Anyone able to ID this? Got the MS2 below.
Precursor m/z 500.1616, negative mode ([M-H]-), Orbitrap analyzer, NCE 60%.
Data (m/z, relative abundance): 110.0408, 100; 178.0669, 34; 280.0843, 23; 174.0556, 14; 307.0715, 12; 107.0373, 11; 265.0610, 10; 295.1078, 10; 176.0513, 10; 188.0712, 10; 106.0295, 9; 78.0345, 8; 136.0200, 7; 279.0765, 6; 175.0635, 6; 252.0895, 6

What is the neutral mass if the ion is [M-H]-? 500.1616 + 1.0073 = 501.1689 Da.
formula_candidates=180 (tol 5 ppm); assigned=C28H24FN3O5; error=-2.2 ppm; rdbe=18
Taking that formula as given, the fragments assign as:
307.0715 C17H11N2O4-, loss of C11H12FNO
280.0843 C16H12N2O3-, loss of C12H11FNO2
265.0610 C15H9N2O3-, loss of C13H14FNO2
178.0669 C10H9FNO-, loss of C18H14N2O4
174.0556 C10H8NO2-, loss of C18H15FN2O3
110.0408 C6H5FN-, loss of C22H18N2O5
107.0373 C6H5NO-, loss of C22H18FN2O4
Output: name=Cabozantinib; formula=C28H24FN3O5; smiles=COc1cc2nccc(Oc3ccc(NC(=O)C4(C(=O)Nc5ccc(F)cc5)CC4)cc3)c2cc1OC
Predicted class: Organic oxygen compounds > Organooxygen compounds > Ethers
